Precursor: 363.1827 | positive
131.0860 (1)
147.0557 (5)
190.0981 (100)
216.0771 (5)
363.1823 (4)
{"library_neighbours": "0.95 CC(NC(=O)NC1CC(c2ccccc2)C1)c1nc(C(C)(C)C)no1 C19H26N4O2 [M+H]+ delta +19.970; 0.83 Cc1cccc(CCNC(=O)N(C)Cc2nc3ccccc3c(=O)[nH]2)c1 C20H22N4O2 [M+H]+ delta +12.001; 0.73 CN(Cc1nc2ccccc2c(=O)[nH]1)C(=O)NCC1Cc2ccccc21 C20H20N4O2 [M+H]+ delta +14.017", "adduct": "[M+H]+", "candidate_formulas": "C9H25F2N8O3P (-0.3 ppm), C21H22N4O2 (+3.2 ppm), C12H25F3N4O5 (-6.3 ppm); 64 CHNOPSFCl formulas within 10 ppm", "formula": "C21H22N4O2", "rdbe": "13", "groups": "urea; benzene ring; pyrimidine", "smiles": "CN(Cc1nc2ccccc2c(=O)[nH]1)C(=O)NCC1(c2ccccc2)CC1", "instrument": "Bruker timsTOF Pro 2", "collision_energy": "20 eV", "ccs": "186.6"}
